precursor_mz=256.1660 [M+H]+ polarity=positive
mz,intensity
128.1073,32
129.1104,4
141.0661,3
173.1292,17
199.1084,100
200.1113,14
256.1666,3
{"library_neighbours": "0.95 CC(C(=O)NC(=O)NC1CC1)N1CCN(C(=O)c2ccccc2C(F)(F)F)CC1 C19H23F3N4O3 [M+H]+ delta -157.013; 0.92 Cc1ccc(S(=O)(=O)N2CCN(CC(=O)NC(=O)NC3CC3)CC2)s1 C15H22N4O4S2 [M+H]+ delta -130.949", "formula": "C12H21N3O3", "fragments": "199.1084 C9H15N2O3+, 173.1292 C8H17N2O2+, 141.0661 C6H9N2O2+, 128.1073 C7H14NO+", "smiles": "CC1CN(CC(=O)NC(=O)NC2CC2)CC(C)O1", "instrument": "Bruker timsTOF Pro 2", "collision_energy": "20 eV", "ccs": "160.6"}
